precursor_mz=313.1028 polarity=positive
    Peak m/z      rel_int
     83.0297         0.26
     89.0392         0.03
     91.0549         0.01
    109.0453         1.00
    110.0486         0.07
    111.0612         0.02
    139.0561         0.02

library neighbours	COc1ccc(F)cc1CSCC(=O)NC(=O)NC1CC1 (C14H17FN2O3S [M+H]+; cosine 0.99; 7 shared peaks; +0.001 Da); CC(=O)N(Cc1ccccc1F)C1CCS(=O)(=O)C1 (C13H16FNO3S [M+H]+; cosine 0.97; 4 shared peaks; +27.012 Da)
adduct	[M+H]+
candidate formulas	C14H17FN2O3S (+3.6 ppm), C12H19F3N2S2 (+4.3 ppm), C17H13F5 (+5.7 ppm); 58 CHNOPSFCl formulas within 10 ppm
formula	C14H17FN2O3S
precursor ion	C14H18FN2O3S+
fragments	109.0453 C7H6F+, 83.0297 C5H4F+
name	1-(2-{[(5-fluoro-2-methoxyphenyl)methyl]sulfanyl}acetyl)-3-(prop-2-en-1-yl)urea
smiles	Fc1ccc(OC)c(CSCC(=O)NC(=O)NCC=C)c1
instrument	Bruker timsTOF Pro 2
collision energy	60 eV
ccs	160.2
